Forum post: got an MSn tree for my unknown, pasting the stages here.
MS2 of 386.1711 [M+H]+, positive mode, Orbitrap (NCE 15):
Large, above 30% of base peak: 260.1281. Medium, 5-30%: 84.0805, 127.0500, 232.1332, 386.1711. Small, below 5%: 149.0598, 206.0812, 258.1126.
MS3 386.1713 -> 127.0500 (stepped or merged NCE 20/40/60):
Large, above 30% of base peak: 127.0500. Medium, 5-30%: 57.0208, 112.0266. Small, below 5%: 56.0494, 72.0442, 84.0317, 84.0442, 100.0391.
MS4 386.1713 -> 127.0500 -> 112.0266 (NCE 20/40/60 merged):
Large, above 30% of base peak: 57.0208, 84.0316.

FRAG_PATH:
C20H24N3O5+ -(C15H17NO3)-> C5H7N2O2+ -(CH3)-> C4H4N2O2+
Predicted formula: C20H23N3O5
Structure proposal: COc1cnc(OC2CCN(C(=O)C3Oc4ccccc4OC3C)CC2)nc1
